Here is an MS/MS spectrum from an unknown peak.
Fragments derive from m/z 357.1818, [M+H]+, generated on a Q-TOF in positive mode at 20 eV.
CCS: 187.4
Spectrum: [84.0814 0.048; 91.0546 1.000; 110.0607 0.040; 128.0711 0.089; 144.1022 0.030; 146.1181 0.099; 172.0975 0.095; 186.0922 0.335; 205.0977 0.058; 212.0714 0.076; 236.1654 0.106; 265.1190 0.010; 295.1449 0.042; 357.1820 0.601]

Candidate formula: C20H24N2O4
Structure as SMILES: O=C(c1ccc(OCc2ccccc2)nc1)N1CCCC(OCCO)C1
